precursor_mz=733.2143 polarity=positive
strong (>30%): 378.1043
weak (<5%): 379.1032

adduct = [2M+Na]+
formula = C19H15F2N3O2
groups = amide; benzene ring; aryl fluoride
smiles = O=C(c1n[nH]c(=O)c2ccccc12)N1CC(Cc2ccc(F)c(F)c2)C1
instrument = Bruker timsTOF Pro 2
collision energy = stepped 20/40/60 eV
ccs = 247.3
